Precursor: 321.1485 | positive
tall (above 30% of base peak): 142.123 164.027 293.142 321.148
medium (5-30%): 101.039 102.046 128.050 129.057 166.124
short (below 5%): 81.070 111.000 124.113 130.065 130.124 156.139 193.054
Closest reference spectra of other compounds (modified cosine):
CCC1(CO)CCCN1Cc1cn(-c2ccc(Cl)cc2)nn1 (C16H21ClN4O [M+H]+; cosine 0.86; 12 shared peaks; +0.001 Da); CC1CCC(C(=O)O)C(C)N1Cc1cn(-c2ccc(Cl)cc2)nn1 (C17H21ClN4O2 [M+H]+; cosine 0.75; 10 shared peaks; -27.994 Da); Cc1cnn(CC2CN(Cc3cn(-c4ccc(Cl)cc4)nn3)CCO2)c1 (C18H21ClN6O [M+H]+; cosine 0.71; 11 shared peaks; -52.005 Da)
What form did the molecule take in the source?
[M+H]+
Calc. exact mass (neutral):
320.1404
Elemental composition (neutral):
C16H21ClN4O
Can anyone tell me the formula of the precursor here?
C16H22ClN4O+
Peak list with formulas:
142.123 C8H16NO+, 124.113 C8H14N+, 111.000 C6H4Cl+
State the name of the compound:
2-(1-{[1-(4-chlorophenyl)-1H-1,2,3-triazol-4-yl]methyl}piperidin-3-yl)ethan-1-ol
Which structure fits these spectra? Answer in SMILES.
OCCC1CCCN(Cc2cn(-c3ccc(Cl)cc3)nn2)C1
Which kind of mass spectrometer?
Bruker timsTOF Pro 2
CE:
stepped 20/40/60 eV
CCS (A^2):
179.9
